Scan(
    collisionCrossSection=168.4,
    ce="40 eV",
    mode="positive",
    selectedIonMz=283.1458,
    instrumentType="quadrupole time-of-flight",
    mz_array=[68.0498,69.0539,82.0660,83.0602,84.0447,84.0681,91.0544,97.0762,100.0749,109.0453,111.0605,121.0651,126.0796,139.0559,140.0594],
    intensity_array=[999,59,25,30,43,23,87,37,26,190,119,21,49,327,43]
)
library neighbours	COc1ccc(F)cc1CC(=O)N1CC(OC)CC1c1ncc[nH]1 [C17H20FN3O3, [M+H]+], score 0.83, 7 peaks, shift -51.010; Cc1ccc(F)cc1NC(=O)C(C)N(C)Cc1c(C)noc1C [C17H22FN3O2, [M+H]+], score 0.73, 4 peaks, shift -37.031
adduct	[M+H]+
formula	C14H19FN2O3
fragments	139.0559 C8H8FO+; 126.0796 C6H10N2O+; 111.0605 C7H8F+; 109.0453 C7H6F+; 97.0762 C5H9N2+; 91.0544 C7H7+; 84.0447 C4H6NO+; 68.0498 C4H6N+
groups	amide, methoxy, secondary amine, benzene ring, pyrrolidine, aryl fluoride
smiles	COC1CNCC1NC(=O)COc1cc(C)ccc1F
